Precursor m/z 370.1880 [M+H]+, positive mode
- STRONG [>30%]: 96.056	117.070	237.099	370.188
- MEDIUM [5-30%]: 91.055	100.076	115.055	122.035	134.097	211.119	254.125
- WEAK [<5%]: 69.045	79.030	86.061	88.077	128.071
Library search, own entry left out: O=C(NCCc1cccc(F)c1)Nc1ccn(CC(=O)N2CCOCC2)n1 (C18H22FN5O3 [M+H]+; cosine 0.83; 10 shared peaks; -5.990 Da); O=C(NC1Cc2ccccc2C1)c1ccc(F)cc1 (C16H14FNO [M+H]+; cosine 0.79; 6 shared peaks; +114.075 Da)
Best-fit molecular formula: C19H23N5O3
Assign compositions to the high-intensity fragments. 237.099 C10H13N4O3+; 117.070 C9H9+; 96.056 C4H6N3+
Substructure-indicative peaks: 100.076 = methylene-morpholinium; 91.055 = benzyl/tropylium
Annotated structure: C1(NC(=O)Nc2ccn(CC(=O)N3CCOCC3)n2)Cc2ccccc2C1
Instrument: Bruker timsTOF Pro 2
Which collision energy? stepped 20/40/60 eV
CCS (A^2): 198.8
